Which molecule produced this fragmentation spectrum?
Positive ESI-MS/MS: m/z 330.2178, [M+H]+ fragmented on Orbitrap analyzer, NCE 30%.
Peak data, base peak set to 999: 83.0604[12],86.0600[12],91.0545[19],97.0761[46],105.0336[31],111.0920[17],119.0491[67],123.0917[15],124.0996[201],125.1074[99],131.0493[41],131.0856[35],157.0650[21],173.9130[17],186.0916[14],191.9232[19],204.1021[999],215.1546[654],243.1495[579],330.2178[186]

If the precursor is [M+H]+, then M = 330.2178 - 1.0073 = 329.2105 Da.
Considering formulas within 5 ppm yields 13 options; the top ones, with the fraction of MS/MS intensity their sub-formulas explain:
C10H29FN7O2P +0.3 ppm, 87%
C19H27N3O2 +0.6 ppm, 99%
C9H25F2N9O2 +1.8 ppm, 63%
Formula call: C19H27N3O2 | +0.6 ppm | RDBE 8
Which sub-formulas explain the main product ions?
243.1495 C15H19N2O+, loss of morpholine (C4H9NO)
215.1546 C14H19N2+, loss of C5H9NO2
204.1021 C12H14NO2+, loss of C7H14N2
125.1074 C7H13N2+, loss of C12H15NO2
124.0996 C7H12N2+, loss of C12H16NO2
Pieces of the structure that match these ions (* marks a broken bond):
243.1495 *Cc1ccc(C(=O)N2CCN(C3CC3)CC2)cc1
204.1021 *C(=O)c1ccc(CN2CCOCC2)cc1
125.1074 *N1CCN(C2CC2)CC1
124.0996 *N1CCN(C2CC2)CC1
Conclusion: Bavisant, C19H27N3O2, C(=O)(c1ccc(CN2CCOCC2)cc1)N1CCN(C2CC2)CC1.
